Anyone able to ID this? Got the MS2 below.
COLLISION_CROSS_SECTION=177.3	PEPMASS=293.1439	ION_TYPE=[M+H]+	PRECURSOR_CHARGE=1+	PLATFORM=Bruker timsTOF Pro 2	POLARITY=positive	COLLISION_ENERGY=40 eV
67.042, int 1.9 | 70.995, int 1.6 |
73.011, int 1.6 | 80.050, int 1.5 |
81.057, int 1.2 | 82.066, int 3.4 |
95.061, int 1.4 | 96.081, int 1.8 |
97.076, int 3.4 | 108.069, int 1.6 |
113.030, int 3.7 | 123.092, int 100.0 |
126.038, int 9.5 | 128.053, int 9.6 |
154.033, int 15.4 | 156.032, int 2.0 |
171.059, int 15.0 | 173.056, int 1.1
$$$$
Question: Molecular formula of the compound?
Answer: C14H20N4OS
Question: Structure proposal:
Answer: CCc1nc(C)c(C(=O)NC(C)c2cnn(C)c2C)s1
